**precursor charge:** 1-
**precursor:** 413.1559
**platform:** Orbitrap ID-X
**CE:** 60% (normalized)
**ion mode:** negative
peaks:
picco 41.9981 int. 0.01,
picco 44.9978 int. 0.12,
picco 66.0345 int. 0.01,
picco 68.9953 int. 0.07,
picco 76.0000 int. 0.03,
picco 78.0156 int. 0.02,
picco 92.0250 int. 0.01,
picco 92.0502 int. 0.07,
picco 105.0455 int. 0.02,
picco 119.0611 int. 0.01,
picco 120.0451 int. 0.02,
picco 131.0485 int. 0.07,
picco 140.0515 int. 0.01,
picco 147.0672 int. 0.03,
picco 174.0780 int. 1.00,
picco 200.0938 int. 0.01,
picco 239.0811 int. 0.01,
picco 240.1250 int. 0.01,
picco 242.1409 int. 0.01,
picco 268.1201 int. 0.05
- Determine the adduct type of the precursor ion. [M+HCOO]-
- What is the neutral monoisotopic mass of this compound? 368.1572
- Best-matching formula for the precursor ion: C17H20F3N6O3-
- Peak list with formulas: 268.1201 C14H14N5O-; 174.0780 C8H8N5-; 92.0502 C6H6N-; 68.9953 CF3-
- Peak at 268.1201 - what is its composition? C14H14N5O-
- Single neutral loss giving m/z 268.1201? C3H6F3NO2
- State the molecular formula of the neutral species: C16H19F3N6O
- What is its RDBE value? 9
- What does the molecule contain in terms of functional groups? amide, piperidine, pyrazole, trifluoromethyl
- Output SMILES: n1nc(-c2ccnn2C)ccc1N1CCC(C(=O)NCC(F)(F)F)CC1
